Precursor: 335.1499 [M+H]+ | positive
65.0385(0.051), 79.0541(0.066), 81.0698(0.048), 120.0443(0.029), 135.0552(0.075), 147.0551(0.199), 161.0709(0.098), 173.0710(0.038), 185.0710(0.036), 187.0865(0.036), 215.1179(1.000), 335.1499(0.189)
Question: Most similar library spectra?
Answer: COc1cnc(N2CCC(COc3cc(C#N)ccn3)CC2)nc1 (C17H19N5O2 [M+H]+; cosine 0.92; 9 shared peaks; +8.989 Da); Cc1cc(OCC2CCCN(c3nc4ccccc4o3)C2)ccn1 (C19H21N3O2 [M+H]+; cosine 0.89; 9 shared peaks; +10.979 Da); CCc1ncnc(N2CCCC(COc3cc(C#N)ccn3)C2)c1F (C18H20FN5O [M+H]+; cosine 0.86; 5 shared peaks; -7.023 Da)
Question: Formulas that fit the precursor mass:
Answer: C11H22N6O4S (+0.9 ppm), C19H18N4O2 (-1.1 ppm), C12H23F4N2O2P (-2.1 ppm); 29 CHNOPSFCl formulas within 5 ppm
Question: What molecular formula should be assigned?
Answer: C19H18N4O2
Question: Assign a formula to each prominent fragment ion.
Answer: 215.1179 C13H15N2O+, 173.0710 C10H9N2O+, 161.0709 C9H9N2O+, 147.0551 C8H7N2O+, 135.0552 C7H7N2O+, 81.0698 C6H9+, 79.0541 C6H7+, 65.0385 C5H5+
Question: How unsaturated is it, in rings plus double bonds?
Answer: 13
Question: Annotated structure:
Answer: N#Cc1ccnc(OCC2CCN(c3nc4ccccc4o3)CC2)c1
Question: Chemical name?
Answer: 2-{[1-(1,3-benzoxazol-2-yl)piperidin-4-yl]methoxy}pyridine-4-carbonitrile
Question: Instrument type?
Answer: Orbitrap ID-X, MSn scans merged into one pseudo-MS2
Question: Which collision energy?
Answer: stepped or merged NCE 20/30/40/60
